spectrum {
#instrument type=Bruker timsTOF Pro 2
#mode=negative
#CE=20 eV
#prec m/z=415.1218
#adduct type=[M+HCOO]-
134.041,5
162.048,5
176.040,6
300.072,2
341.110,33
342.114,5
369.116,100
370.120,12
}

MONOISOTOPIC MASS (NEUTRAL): 370.1241. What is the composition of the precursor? C20H17F2N4O4-. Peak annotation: 369.116 C19H15F2N4O2-; 162.048 C8H5FN3-; 134.041 C8H5FN-. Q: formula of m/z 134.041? C8H5FN-. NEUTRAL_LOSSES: CH2O2 (formic acid from the adduct) to 369.116. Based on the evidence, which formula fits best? C19H16F2N4O2. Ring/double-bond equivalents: 13. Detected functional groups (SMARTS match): amide; benzene ring; aryl fluoride. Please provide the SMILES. O=C(NC1CCCOc2cc(F)ccc21)c1cn(-c2ccc(F)cc2)nn1.
